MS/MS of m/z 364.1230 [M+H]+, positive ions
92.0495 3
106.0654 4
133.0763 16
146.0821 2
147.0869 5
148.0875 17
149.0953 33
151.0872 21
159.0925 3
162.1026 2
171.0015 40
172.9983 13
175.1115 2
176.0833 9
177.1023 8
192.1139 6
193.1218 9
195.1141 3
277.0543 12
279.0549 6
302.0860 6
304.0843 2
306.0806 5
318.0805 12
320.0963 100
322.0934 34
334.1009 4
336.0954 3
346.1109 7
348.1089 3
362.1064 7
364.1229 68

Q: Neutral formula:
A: C18H19ClFN3O2
Q: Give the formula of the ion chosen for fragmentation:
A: C18H20ClFN3O2+
Q: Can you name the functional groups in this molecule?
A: amide, benzene ring, pyridine, morpholine, aryl fluoride, aryl chloride
Q: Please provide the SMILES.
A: C1COCCN1c1ccc(NC(=O)c2ccc(C)c(Cl)c2F)c(C)n1
Q: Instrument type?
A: Bruker timsTOF Pro 2
Q: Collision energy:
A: 40 eV
Q: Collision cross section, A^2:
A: 191.1
